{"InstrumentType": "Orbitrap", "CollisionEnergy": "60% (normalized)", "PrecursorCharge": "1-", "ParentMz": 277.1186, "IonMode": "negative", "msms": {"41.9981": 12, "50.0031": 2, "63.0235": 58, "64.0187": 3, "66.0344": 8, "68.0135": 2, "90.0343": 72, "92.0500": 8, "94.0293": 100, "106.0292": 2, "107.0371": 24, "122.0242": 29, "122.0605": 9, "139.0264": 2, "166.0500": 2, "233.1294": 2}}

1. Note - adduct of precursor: [M-H]-
2. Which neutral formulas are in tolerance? C9H19ClN6O2 (+0.3 ppm), C8H19N6O3P (+0.9 ppm), C12H20F2N2OS (-2.0 ppm), C14H18N2O4 (-2.8 ppm); 9 CHNOPSFCl formulas within 5 ppm
3. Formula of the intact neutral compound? C14H18N2O4
4. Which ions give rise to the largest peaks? 94.0293 C5H4NO-, 90.0343 C6H4N-, 63.0235 C5H3-
5. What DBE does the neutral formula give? 7
6. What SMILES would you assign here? COCc1cncc(C(=O)N2CCCC(C(=O)O)C2)c1
